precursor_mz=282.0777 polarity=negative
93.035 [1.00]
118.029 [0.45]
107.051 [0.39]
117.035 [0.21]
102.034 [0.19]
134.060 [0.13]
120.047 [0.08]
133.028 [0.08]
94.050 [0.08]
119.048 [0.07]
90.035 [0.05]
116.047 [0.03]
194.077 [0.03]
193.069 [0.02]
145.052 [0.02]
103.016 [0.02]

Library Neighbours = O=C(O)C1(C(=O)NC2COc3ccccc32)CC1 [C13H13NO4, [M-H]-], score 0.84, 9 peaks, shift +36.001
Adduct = [M-H]-
Candidate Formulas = C16H13NO4 (+1.8 ppm), C8H14F5NO4 (+2.4 ppm), C6H15Cl2N9 (+7.9 ppm), C16H14ClN3 (-9.4 ppm), C10H18ClNO6 (+9.6 ppm); 33 CHNOPSFCl formulas within 10 ppm
Formula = C16H13NO4
Smiles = O=C(O)c1cccc(C(=O)NC2COc3ccccc32)c1
Instrument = Bruker timsTOF Pro 2
Collision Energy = 60 eV
Ccs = 175.6
